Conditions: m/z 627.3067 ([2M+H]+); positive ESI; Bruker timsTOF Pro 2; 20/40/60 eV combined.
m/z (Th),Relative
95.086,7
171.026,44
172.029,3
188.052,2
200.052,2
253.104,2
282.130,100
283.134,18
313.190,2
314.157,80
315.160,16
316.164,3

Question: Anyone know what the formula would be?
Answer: C16H21F2NO3
Question: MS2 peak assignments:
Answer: 282.130 C15H18F2NO2+, 95.086 C7H11+
Question: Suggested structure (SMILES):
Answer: C1CC(C)(OC)CCCN1C(=O)c1cccc(OC(F)F)c1
